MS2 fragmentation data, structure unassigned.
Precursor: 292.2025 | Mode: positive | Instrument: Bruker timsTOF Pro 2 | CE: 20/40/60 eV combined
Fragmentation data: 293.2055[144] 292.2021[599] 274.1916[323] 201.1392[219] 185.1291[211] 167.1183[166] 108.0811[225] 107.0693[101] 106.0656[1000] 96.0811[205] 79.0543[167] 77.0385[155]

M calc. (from [M+H]+): 292.2025 - 1.0073 = 291.1952 Da
Exam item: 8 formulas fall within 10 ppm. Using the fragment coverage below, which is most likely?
C9H25N9S -0.5 ppm, 28%
C16H25N3O2 +1.9 ppm, 95%
C13H26FN3O3 -2.0 ppm, 29%
C9H22FN9O +7.2 ppm, 45%
Preferred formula C16H25N3O2 -- +1.9 ppm, RDBE 6, strongest fragment support.
Explaining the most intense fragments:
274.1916 C16H24N3O+, loss of water (H2O)
201.1392 C13H17N2+, loss of C3H9NO2
185.1291 C9H17N2O2+, loss of C7H9N
108.0811 C7H10N+, loss of C9H16N2O2
106.0656 C7H8N+, loss of C9H18N2O2
Proposed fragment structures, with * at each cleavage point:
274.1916 *C1(CC(=O)N(C)C)CCCN(Cc2cccnc2C)C1
201.1392 *CC1(*)CCCN(Cc2cccnc2C)C1
185.1291 *N1CCCC(O)(CC(=O)N(C)C)C1
108.0811 *Cc1cccnc1C
Record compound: 2-{3-hydroxy-1-[(2-methylpyridin-3-yl)methyl]piperidin-3-yl}-N,N-dimethylacetamide [C16H25N3O2] Cc1ncccc1CN1CCCC(O)(CC(=O)N(C)C)C1
